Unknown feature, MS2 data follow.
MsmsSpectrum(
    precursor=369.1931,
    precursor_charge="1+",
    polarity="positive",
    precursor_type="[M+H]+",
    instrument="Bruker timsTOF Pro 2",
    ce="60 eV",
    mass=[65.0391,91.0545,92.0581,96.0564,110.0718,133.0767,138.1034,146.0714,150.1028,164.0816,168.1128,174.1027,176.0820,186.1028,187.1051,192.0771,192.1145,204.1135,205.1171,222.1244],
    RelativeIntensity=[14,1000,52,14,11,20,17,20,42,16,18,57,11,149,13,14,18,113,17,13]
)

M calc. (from [M+H]+): 369.1931 - 1.0073 = 368.1858 Da
Mass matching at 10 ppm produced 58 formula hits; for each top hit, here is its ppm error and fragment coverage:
C20H24N4O3 +2.7 ppm, 98%
C16H28F3N2O2P +4.8 ppm, 100%
C14H25N8O2P +5.5 ppm, 100%
Candidate C20H24N4O3 preferred (+2.7 ppm, RDBE 11); candidates such as C14H25N8O2P achieve the same coverage only with more heteroatom kinds.
Formulas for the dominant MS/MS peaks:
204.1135 C11H14N3O+, loss of C9H11NO2
186.1028 C11H12N3+, loss of C9H13NO3
174.1027 C10H12N3+, loss of C10H13NO3
150.1028 C8H12N3+, loss of C12H13NO3
91.0545 C7H7+, loss of C13H18N4O3; benzyl/tropylium
Substructures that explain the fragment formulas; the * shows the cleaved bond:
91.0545 *Cc1ccccc1
Confirmed: O=C(Nc1cc(C2CCOCC2)[nH]n1)C1CC(=O)N(Cc2ccccc2)C1 (C20H24N4O3).
